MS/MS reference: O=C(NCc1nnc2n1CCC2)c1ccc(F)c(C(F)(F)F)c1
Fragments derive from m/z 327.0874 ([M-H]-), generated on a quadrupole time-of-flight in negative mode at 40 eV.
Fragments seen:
| m/z | I |
| --- | --- |
| 92.9959 | 0.05 |
| 143.0127 | 0.03 |
| 159.0658 | 0.08 |
| 163.0177 | 1.00 |
| 202.0543 | 0.07 |
